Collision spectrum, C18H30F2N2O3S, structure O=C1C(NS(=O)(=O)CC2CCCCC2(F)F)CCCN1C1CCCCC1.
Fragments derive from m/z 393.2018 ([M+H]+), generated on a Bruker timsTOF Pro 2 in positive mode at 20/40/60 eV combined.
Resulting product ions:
# m/z	intensidade	atribuição
70.0660	12	C4H8N+
93.0706	12
113.0758	13	C7H10F+
115.0872	12	C5H11N2O+
161.0384	14
197.1655	27	C11H21N2O+
243.1168	13
393.2034	100	C18H31F2N2O3S+
Ion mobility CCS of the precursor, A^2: 192.6
